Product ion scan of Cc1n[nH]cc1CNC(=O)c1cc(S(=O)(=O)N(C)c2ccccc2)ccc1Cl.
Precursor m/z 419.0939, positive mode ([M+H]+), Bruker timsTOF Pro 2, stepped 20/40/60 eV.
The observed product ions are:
strong (>30%): 106.0660 [C7H8N+] 107.0739 [C7H9N+]
medium (5-30%): 95.0613 [C5H7N2+] 419.0948 [C19H20ClN4O3S+]
weak (<5%): 77.0399 [C6H5+] 83.0616 [C4H7N2+] 249.0666
